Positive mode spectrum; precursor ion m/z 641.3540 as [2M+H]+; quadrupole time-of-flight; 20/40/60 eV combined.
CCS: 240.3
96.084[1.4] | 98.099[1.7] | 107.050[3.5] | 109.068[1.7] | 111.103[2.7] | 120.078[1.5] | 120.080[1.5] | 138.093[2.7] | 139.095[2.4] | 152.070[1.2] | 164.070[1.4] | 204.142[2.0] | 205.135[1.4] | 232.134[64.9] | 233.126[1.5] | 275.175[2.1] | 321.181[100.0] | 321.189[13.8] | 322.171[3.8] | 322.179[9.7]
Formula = C17H24N2O4
Groups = carboxylic acid, amide, tertiary amine, benzene ring
Smiles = CN(CC(=O)O)C1CCCN(C(=O)COc2ccccc2)CC1
Name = 2-{methyl[1-(2-phenoxyacetyl)azepan-4-yl]amino}acetic acid
